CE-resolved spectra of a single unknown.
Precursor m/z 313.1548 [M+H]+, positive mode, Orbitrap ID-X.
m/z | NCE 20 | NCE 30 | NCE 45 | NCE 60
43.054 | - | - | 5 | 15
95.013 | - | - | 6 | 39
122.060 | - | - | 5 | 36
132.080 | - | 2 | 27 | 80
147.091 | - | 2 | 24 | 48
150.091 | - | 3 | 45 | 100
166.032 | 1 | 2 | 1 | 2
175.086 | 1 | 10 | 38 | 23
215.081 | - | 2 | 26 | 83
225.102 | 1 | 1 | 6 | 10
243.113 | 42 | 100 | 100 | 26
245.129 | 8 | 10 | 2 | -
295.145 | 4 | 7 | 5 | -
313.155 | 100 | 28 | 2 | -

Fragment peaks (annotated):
245.129 C14H17N2O2+, 243.113 C14H15N2O2+, 225.102 C14H13N2O+, 215.081 C12H11N2O2+, 175.086 C10H11N2O+, 147.091 C9H11N2+, 132.080 C9H10N+, 95.013 C5H3O2+
Provide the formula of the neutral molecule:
C18H20N2O3
Structure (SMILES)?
CC(C)C(=O)N1CCCc2ccc(NC(=O)c3ccco3)cc21
